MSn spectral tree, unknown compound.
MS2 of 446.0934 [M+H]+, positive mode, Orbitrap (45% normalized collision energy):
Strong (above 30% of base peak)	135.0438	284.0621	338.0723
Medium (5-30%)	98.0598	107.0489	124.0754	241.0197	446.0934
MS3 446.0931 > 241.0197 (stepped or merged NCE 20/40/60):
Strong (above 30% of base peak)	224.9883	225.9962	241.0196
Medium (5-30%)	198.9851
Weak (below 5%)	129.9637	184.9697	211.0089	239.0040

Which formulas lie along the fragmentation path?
C21H21ClN3O4S+ -(C11H11NO3)-> C10H10ClN2OS+
Predicted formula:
C21H20ClN3O4S
SMILES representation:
COc1ccc(Cl)c2sc(N3CCN(C(=O)C4COc5ccccc5O4)CC3)nc12
